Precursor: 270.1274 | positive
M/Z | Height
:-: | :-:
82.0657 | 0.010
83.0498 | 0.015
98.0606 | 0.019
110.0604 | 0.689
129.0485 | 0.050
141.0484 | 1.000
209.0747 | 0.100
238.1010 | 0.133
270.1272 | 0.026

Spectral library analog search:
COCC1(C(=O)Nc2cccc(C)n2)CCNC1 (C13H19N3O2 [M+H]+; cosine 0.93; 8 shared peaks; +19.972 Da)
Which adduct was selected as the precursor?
[M+H]+
Which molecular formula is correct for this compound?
C12H19N3O2S
Determine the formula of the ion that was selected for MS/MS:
C12H20N3O2S+
What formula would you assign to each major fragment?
238.1010 C11H16N3OS+, 209.0747 C10H13N2OS+, 141.0484 C6H9N2S+, 129.0485 C5H9N2S+, 110.0604 C6H8NO+
Losses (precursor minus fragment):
CH4O (methanol) to 238.1010
SMILES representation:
COC1(C(=O)Nc2nc(C)c(C)s2)CCNCC1
Which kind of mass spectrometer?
Bruker timsTOF Pro 2
Energy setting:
20 eV
Collision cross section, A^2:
165.1
